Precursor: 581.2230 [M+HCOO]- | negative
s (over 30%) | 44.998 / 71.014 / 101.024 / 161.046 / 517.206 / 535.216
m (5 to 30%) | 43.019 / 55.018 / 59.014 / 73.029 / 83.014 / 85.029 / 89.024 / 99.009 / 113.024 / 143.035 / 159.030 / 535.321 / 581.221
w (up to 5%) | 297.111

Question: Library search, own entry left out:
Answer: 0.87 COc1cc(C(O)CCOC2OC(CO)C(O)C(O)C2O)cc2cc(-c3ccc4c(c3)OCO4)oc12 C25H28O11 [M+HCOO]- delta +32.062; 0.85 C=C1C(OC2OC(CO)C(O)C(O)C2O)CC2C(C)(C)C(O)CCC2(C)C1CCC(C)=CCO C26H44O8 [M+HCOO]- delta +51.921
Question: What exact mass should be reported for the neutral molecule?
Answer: 536.2258
Question: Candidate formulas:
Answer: C32H29F5N2 (-0.5 ppm), C27H36O11 (-1.8 ppm), C21H35ClF2N8O2S (-2.3 ppm), C28H32N4O7 (-4.3 ppm); 199 CHNOPSFCl formulas within 5 ppm
Question: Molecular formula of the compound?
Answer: C27H36O11
Question: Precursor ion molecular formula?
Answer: C28H37O13-
Question: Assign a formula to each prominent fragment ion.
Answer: 535.216 C27H35O11-, 517.206 C27H33O10-, 161.046 C6H9O5-, 101.024 C4H5O3-, 44.998 CHO2-
Question: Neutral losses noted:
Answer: CH2O2 (formic acid from the adduct) to 535.216
Question: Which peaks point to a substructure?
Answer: 113.024 = hexuronic-acid or hexose ring fragment, 59.014 = acetate or sugar cross-ring ion
Question: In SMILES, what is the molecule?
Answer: COc1ccc(C2Oc3c(OC)cc(CCCO)cc3C2COC2OC(CO)C(O)C(O)C2O)cc1OC
Question: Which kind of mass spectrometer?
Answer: Orbitrap ID-X
Question: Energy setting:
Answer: merged NCE 15/20/30/60
